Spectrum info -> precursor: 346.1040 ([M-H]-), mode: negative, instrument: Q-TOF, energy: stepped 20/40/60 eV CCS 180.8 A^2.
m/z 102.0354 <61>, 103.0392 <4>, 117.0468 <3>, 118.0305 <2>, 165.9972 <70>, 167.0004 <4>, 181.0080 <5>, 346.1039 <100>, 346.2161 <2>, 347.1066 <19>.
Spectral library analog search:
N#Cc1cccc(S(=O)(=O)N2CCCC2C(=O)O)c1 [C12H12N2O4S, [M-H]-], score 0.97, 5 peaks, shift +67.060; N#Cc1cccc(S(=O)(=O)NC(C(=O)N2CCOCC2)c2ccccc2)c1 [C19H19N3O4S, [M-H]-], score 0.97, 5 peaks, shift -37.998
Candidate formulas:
C17H18FN3O2S (+2.6 ppm), C10H18F4N5O2P (-6.2 ppm), C14H14FN7O3 (-8.5 ppm), C22H18FNS (-9.0 ppm); 79 CHNOPSFCl formulas within 10 ppm
Formula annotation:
C17H18FN3O2S
Assigned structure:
CN(C)C(CNS(=O)(=O)c1cccc(C#N)c1)c1cccc(F)c1
